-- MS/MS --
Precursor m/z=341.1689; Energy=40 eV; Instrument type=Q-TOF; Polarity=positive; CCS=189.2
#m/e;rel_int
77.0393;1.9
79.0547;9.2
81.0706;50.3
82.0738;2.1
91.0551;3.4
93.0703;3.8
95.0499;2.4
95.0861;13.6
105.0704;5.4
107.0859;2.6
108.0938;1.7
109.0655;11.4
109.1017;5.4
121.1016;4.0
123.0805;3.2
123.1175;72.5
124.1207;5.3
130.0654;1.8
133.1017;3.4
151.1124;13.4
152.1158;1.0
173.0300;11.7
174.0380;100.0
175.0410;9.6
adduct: [M+H]+
candidate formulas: C12H26ClFN6S (+1.2 ppm), C20H24N2OS (+2.0 ppm), C9H21F5N6O2 (-8.8 ppm); 46 CHNOPSFCl formulas within 10 ppm
formula: C20H24N2OS
precursor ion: C20H25N2OS+
groups: amide; benzene ring; thiazole
smiles: CC(C)=CC1C(C(=O)NC(c2ccccc2)c2nccs2)C1(C)C
